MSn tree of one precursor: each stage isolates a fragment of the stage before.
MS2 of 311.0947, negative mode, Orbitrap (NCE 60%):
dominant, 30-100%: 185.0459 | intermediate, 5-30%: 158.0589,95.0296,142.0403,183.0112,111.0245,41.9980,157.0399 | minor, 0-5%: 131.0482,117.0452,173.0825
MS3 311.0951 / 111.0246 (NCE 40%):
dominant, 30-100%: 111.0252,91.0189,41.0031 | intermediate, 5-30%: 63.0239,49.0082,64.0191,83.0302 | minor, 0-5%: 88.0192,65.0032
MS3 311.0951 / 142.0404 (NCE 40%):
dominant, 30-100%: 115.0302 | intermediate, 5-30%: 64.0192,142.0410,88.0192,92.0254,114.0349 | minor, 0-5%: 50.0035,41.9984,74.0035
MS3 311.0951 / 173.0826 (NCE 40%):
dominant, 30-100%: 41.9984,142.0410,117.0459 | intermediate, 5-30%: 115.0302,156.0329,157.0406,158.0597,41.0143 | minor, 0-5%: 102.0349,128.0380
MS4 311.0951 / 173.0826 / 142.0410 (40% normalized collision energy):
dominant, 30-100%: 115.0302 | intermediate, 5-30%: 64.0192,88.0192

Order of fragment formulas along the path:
C16H12FN4O2-, minus C10H8N4O gives C6H4FO-
C16H12FN4O2-, minus C8H8FNO2 gives C8H4N3-
adduct: [M-H]-
formula: C16H13FN4O2
smiles: O=C(Nc1cccc(-c2ncn[nH]2)c1)c1cc(F)ccc1OC
